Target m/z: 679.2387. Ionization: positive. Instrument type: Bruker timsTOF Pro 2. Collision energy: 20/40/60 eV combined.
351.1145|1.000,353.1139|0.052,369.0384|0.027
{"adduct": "[2M+Na]+", "formula": "C18H20N2O2S"}
